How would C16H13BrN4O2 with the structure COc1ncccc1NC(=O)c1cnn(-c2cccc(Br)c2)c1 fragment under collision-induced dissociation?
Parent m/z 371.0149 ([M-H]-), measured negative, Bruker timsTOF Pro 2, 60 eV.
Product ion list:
**Intense (30-100%)** 78.9188 [Br-],108.0327 [C5H4N2O-]
**Moderate (5-30%)** 135.0201 [C6H3N2O2-],141.0456 [C9H5N2-],220.9725 [C9H6BrN2-]
**Faint (0-5%)** 132.0330 [C7H4N2O-],144.9400,169.9601,193.9592,246.9504 [C10H4BrN2O-]
CCS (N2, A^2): 184.4
